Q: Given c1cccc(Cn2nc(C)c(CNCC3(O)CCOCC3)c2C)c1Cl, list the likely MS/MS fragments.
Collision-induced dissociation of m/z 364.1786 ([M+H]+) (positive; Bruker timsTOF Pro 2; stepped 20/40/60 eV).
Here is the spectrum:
mass/charge	RelativeIntensity
98.097	0.20
113.071	0.03
115.055	0.08
116.063	0.08
126.092	0.16
151.032	0.25
153.139	0.02
154.123	0.45
171.151	0.07
179.119	0.06
197.129	1.00
214.155	0.02
364.179	0.02
Ion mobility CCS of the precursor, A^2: 190.9
